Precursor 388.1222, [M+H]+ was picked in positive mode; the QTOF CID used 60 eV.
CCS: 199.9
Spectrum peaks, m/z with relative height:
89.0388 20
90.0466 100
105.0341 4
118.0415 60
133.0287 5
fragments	118.0415 C8H6O+, 90.0466 C7H6+, 89.0388 C7H5+
formula	C20H21NO5S
rdbe	11
groups	carboxylic acid; amide; sulfone; benzene ring; pyrrolidine
smiles	C(=O)(c1ccc(CS(=O)(=O)c2ccc(C)cc2)cc1)N1CCCC1C(=O)O
